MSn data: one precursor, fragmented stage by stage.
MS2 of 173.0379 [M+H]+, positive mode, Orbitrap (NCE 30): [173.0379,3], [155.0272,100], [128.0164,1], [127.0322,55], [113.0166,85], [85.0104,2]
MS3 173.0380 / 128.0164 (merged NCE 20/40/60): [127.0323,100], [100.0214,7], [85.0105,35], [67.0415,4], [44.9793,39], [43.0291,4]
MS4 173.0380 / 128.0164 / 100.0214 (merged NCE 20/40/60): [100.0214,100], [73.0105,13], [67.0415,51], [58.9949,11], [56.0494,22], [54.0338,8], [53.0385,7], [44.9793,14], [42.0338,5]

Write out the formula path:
C6H9N2O2S+, minus CH3NO gives C5H6NOS+, minus CO gives C4H6NS+
Question: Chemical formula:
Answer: C6H8N2O2S
Question: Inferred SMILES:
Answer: Nc1nc(CCC(=O)O)cs1
